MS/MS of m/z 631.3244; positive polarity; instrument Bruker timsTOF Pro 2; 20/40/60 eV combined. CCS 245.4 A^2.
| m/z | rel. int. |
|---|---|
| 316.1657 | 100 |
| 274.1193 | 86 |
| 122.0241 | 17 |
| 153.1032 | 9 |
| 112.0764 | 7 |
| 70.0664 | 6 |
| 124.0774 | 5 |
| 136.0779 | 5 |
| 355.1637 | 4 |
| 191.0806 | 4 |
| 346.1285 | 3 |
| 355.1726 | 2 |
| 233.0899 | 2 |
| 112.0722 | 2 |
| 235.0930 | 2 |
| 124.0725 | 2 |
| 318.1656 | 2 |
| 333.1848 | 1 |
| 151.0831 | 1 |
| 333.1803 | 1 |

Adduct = [2M+H]+
Neutral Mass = 315.1583
Formula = C17H21N3O3
Precursor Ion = C34H43N6O6+
Fragments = 316.1657 C17H22N3O3+; 274.1193 C14H16N3O3+; 122.0241 C6H4NO2+
Groups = amide, pyridine, pyrrolidine
Smiles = Cc1cc(C2CCCN2C(=O)c2ccc(OC(C)C)nc2)on1
